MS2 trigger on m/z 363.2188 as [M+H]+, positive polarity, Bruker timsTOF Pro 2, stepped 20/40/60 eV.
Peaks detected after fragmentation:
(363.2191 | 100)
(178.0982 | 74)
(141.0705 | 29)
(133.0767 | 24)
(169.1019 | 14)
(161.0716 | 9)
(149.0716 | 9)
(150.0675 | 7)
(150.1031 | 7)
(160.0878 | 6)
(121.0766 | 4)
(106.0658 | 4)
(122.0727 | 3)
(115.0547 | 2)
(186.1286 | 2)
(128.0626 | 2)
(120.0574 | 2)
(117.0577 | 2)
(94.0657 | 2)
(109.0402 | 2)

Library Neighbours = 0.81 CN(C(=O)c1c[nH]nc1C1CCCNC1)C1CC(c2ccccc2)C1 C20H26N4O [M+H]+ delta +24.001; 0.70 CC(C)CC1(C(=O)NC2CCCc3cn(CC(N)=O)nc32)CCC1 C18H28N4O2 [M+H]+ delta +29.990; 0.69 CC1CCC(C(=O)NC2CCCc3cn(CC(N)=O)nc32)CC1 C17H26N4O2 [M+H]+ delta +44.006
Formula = C22H26N4O
Groups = amide, secondary amine, benzene ring, piperidine, pyrazole
Smiles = CC(Cc1ccc2ccccc2c1)NC(=O)c1c[nH]nc1C1CCCNC1
